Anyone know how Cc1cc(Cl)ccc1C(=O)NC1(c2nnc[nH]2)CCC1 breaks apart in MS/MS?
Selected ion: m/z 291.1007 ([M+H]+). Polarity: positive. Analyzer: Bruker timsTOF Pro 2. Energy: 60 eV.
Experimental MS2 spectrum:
125.0158[100]
89.0392[34]
99.0001[20]
153.0111[11]
122.0719[3]
107.0483[3]
78.0347[3]
Ion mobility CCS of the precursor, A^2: 169.2
